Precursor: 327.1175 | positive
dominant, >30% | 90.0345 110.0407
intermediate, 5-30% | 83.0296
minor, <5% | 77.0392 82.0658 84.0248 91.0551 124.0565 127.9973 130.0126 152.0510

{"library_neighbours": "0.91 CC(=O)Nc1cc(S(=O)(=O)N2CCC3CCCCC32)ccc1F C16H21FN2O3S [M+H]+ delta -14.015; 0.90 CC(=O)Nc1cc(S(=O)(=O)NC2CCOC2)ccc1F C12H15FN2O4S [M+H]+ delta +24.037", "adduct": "[M+H]+", "neutral_mass": "326.1100", "candidate_formulas": "C15H19FN2O3S (+0.6 ppm), C8H19FN8OS2 (-1.5 ppm), C11H21ClFN4O2P (+8.4 ppm), C13H23ClO7 (-9.2 ppm), C19H19O3P (+9.3 ppm); 64 CHNOPSFCl formulas within 10 ppm", "formula": "C15H19FN2O3S", "fragments": "124.0565 C7H7FN+; 110.0407 C6H5FN+; 82.0658 C5H8N+", "smiles": "N(C1CC1C1CCC1)S(=O)(=O)c1ccc(F)c(NC(C)=O)c1", "instrument": "Bruker timsTOF Pro 2", "collision_energy": "60 eV", "ccs": "184.3"}
